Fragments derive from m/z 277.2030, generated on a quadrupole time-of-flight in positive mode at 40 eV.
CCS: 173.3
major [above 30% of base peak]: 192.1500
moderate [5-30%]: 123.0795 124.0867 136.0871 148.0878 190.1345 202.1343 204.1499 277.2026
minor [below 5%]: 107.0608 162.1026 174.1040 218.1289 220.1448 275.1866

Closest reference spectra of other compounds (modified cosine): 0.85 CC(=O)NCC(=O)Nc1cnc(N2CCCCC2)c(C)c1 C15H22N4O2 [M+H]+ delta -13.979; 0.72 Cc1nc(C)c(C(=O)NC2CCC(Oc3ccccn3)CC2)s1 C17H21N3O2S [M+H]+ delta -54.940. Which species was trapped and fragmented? [M+H]+. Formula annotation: C15H24N4O. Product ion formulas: 204.1499 C12H18N3+; 202.1343 C12H16N3+; 192.1500 C11H18N3+; 190.1345 C11H16N3+; 148.0878 C8H10N3+; 136.0871 C7H10N3+. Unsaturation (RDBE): 6. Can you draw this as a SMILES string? Cc1cc(NC(=O)CN(C)C)cnc1N1CCCCC1.
